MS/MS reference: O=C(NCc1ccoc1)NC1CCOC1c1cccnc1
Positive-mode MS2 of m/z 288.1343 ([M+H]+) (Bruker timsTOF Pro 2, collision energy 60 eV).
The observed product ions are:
77.0392 , 38 / 79.0417 , 40 / 80.0495 , 78 / 81.0336 , 55 / 91.0547 , 39 /
92.0501 , 53 / 93.0578 , 100 / 94.0656 , 77 / 106.0662 , 34 / 108.0454 , 94 /
110.0608 , 43 / 117.0580 , 31 / 118.0661 , 64 / 120.0818 , 33 / 130.0657 , 59 /
148.0768 , 42
CCS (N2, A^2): 162.4
